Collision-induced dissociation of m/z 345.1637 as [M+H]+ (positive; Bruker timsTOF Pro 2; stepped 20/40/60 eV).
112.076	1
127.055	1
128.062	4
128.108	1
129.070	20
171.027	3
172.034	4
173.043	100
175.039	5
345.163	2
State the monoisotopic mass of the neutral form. 344.1558. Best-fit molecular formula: C19H24N2O2S. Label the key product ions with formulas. 173.043 C11H9S+, 172.034 C11H8S+. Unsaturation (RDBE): 9. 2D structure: CC1CN(CC(=O)NC(c2ccccc2)c2cccs2)CC(C)O1. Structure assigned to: 2-(2,6-dimethylmorpholin-4-yl)-N-[phenyl(thiophen-2-yl)methyl]acetamide.
